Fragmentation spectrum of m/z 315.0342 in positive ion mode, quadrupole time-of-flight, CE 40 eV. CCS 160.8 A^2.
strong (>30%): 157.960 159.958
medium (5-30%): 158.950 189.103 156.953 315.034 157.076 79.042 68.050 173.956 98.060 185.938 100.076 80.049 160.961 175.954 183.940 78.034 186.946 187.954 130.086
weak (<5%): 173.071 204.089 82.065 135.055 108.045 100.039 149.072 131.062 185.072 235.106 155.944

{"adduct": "[M+H]+", "formula": "C12H15BrN2O3", "groups": "amide; alcohol; methoxy; pyridine; pyrrolidine; aryl bromide", "name": "[(2S,4R)-1-(3-bromopyridine-4-carbonyl)-4-methoxypyrrolidin-2-yl]methanol", "smiles": "COC1CC(CO)N(C(=O)c2ccncc2Br)C1"}
